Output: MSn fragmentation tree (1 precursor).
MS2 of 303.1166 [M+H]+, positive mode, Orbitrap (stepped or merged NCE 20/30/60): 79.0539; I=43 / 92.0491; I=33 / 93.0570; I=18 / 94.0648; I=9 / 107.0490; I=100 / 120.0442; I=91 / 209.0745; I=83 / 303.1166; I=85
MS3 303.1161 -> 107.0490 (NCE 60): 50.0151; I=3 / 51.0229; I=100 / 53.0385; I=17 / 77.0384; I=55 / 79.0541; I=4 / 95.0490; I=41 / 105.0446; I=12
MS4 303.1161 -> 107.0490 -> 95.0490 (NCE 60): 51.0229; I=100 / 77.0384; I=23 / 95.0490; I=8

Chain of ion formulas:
C16H19N2O2S+ -(C9H12N2OS)-> C7H7O+ -(C)-> C6H7O+
1. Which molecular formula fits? C16H18N2O2S
2. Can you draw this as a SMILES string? C1(c2ccco2)CCN(C(=O)Cc2cccnc2)CCS1
